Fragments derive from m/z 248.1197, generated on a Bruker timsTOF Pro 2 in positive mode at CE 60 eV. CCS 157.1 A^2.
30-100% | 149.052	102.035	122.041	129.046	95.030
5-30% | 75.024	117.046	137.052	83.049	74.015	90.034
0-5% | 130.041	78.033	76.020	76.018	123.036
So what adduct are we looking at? [M+H-CH3OH]+
Theoretical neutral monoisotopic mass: 279.1383
Lost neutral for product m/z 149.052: C5H9NO
Molecular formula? C14H18FN3O2
Detected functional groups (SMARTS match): amide; methoxy; benzene ring; imidazole; aryl fluoride
Predicted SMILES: O(C)C(C)(C)CC(=O)NCc1nc2c(F)cccc2[nH]1
